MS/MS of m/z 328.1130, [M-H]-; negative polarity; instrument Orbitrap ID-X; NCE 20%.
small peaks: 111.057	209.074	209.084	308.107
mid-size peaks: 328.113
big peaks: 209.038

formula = C14H20FN3O3S
smiles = CC(C)C(=O)Nc1nc(CC(=O)N2CC(F)CC2CO)cs1
